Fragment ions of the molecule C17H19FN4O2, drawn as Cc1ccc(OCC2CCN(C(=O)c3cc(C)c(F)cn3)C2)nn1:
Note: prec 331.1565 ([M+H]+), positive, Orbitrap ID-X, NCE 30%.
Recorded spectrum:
mz,intensity
221.1086,999
156.0454,662
167.0616,491
177.1023,387
331.1567,339
138.0350,159
128.0505,151
165.1023,143
149.1073,126
176.1183,122
111.0551,74
203.0982,45
67.0541,38
123.0552,30
